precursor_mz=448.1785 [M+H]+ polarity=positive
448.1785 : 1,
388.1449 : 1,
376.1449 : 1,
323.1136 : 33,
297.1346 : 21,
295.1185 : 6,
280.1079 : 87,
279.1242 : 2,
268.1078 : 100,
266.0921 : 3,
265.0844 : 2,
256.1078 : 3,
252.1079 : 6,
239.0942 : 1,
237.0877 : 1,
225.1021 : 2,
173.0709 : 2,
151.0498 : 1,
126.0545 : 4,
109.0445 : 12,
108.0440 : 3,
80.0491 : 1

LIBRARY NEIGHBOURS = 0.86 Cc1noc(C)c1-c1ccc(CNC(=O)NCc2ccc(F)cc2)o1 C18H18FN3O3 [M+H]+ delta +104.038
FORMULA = C24H22FN5O3
FRAGMENTS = 323.1136 C17H15N4O3+, 280.1079 C16H14N3O2+, 268.1078 C15H14N3O2+
DIAGNOSTIC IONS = 109.0445 = fluorobenzyl
RDBE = 16
SMILES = COc1ccc(-c2cc3nc4c(c(=O)n3[nH]2)CN(C(=O)NCc2cccc(F)c2)CC4)cc1
INSTRUMENT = Orbitrap ID-X
COLLISION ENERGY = NCE 45
